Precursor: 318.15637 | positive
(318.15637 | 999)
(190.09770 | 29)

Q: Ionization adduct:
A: [M+H]+
Q: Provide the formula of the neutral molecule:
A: C15H19N5O3
Q: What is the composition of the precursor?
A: C15H20N5O3+
Q: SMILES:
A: CC(C)NC(=O)c1nc(-c2ccnc(N3CCOCC3)c2)no1
Q: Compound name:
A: 3-[2-(MORPHOLIN-4-YL)PYRIDIN-4-YL]-N-(PROPAN-2-YL)-1,2,4-OXADIAZOLE-5-CARBOXAMIDE
Q: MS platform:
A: Orbitrap ID-X
Q: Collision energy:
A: NCE 20%
